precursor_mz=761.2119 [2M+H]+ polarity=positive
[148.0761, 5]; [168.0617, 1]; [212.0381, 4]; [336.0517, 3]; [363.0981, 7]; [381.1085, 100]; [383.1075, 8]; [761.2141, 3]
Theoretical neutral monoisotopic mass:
380.1018
Which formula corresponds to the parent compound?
C15H19F3N2O4S
Annotated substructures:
amide, alcohol, sulfonamide, benzene ring, piperidine, trifluoromethyl
What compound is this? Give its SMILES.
CN(C)C(=O)c1cccc(S(=O)(=O)N2CCC(O)(C(F)(F)F)CC2)c1
Which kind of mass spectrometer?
Bruker timsTOF Pro 2
Energy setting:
20/40/60 eV combined
Collision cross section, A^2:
254.6
